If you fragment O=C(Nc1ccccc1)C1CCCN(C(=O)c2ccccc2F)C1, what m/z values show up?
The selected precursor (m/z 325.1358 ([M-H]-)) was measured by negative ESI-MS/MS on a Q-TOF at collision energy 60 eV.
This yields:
BIG PEAKS [above 30% of base peak] | 75.024, 92.050, 95.030
CCS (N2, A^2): 183.8
